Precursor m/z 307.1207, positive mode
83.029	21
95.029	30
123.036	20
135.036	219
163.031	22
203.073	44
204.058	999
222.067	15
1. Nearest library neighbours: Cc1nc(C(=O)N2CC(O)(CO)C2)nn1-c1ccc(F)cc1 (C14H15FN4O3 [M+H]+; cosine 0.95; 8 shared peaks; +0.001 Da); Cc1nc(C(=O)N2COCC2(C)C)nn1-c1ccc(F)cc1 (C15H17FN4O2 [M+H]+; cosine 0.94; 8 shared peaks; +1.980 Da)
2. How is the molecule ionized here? [M+H]+
3. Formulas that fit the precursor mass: C14H15FN4O3 (+2.0 ppm), C14H23FO2S2 (+3.5 ppm), C13H19FO7 (+6.3 ppm); 45 CHNOPSFCl formulas within 10 ppm
4. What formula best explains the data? C14H15FN4O3
5. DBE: 9
6. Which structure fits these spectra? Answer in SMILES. Fc1ccc(-n2nc(C(=O)NCC3COCO3)nc2C)cc1
7. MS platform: Bruker timsTOF Pro 2
8. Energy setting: 40 eV
9. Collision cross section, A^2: 173.2
